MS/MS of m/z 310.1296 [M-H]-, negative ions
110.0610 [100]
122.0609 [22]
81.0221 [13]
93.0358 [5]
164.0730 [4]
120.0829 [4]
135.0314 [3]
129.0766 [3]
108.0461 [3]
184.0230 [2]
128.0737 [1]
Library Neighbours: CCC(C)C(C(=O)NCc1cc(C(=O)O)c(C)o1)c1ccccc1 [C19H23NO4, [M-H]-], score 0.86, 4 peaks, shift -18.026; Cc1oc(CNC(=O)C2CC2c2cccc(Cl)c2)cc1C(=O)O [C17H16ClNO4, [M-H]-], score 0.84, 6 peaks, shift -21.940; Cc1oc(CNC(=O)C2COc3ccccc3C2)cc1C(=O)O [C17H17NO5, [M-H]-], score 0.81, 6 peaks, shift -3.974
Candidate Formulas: C15H21NO6 (0.0 ppm), C11H18ClN9 (-1.6 ppm), C16H25NOS2 (-2.8 ppm), C13H26FNO2S2 (-6.5 ppm), C19H21NOS (+8.0 ppm); 25 CHNOPSFCl formulas within 10 ppm
Formula: C15H21NO6
Fragments: 164.0730 C9H10NO2-, 122.0609 C7H8NO-, 110.0610 C6H8NO-, 93.0358 C6H5O-, 81.0221 C4H3NO-
Smiles: Cc1oc(CNC(=O)CCOCC2CCCO2)cc1C(=O)O
Instrument: Bruker timsTOF Pro 2
Collision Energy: 40 eV
Ccs: 183.7
